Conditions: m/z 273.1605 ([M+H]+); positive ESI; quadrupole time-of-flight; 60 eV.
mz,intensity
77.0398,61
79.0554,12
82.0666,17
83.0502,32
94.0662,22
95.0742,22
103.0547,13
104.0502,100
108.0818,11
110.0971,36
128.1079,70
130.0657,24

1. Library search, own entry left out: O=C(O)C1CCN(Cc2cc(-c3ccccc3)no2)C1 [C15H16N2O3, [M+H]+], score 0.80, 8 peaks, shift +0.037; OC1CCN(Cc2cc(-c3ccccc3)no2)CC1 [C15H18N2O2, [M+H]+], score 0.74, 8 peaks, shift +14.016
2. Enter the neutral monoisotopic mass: 272.1525
3. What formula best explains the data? C16H20N2O2
4. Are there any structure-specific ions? 77.0398 = phenyl
5. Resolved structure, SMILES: OCC1CCN(Cc2cc(-c3ccccc3)no2)CC1
